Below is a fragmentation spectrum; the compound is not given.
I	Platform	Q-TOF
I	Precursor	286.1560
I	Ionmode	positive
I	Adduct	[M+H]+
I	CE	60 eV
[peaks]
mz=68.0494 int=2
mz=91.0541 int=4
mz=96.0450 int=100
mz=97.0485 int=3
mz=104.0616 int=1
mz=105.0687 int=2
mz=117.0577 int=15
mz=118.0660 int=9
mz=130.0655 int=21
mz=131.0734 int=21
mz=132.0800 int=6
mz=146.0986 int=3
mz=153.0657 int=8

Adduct [M+H]+ -> M = 286.1560 - 1.0073 = 285.1487 Da
For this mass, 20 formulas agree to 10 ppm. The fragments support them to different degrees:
C13H20FN3O3 -0.5 ppm, 88%
C16H19N3O2 +3.5 ppm, 98%
C13H23N3O2S -8.3 ppm, 87%
C9H16FN9O +8.9 ppm, 98%
Candidate C16H19N3O2 preferred (+3.5 ppm, RDBE 9); candidates such as C9H16FN9O achieve the same coverage only with more heteroatom kinds.
Main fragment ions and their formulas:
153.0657 C7H9N2O2+, loss of C9H11N
131.0734 C9H9N+, loss of C7H11N2O2
130.0655 C9H8N+, loss of C7H12N2O2
118.0660 C8H8N+, loss of C8H12N2O2
117.0577 C8H7N+, loss of C8H13N2O2
91.0541 C7H7+, loss of C9H13N3O2; benzyl/tropylium
Interpreted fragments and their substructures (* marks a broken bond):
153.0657 *Cc1cn(C)c(=O)n(C)c1=O
131.0734 *N1CC(C)c2ccccc21
130.0655 *N1CC(C)c2ccccc21
118.0660 *C1CN(*)c2ccccc21
Spectrum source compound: CC1CN(Cc2cn(C)c(=O)n(C)c2=O)c2ccccc21, C16H19N3O2.
Alternative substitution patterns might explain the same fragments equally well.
